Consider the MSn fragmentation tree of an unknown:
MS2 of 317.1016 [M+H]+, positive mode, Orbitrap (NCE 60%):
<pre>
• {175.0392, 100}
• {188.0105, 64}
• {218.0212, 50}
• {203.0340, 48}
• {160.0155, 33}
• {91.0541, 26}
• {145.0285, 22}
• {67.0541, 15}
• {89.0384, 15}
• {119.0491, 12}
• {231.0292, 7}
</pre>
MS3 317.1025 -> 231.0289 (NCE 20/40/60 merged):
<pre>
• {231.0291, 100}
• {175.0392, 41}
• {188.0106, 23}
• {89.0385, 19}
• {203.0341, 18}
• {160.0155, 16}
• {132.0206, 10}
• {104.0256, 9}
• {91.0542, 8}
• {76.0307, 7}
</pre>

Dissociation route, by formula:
C17H17O6+ -(C5H10O)-> C12H7O5+
1. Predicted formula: C17H16O6
2. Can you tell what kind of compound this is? Coumarins and derivatives / Furanocoumarins
3. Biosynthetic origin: Shikimates and Phenylpropanoids; Coumarins; Furocoumarins
4. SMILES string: C=C(C)C(O)COc1c2ccoc2c(OC)c2oc(=O)ccc12
5. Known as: Apaensin
